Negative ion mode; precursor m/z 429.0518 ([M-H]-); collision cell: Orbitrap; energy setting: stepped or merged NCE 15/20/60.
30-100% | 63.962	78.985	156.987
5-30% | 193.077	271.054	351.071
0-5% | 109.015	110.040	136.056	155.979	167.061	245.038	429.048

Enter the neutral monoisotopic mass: 430.0588. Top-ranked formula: C18H20ClFN2O3S2. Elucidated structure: CS(=O)(=O)N(CC(=O)NCCSCc1cccc(Cl)c1)c1ccc(F)cc1.
